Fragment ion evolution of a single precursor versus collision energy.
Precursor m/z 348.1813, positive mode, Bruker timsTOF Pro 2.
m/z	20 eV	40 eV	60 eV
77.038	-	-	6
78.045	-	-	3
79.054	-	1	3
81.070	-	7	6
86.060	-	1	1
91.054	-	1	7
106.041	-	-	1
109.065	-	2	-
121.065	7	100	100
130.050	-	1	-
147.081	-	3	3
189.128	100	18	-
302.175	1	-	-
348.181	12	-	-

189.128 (C13H17O+) rules the low-energy spectrum, and 121.065 (C8H9O+) rules the high-energy one.
{"adduct": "[M+H]+", "fragments": "189.128 C13H17O+, 121.065 C8H9O+", "formula": "C19H25NO5", "smiles": "COc1ccc(C2(C(=O)N3CCOC(C(=O)O)C3)CCCCC2)cc1"}
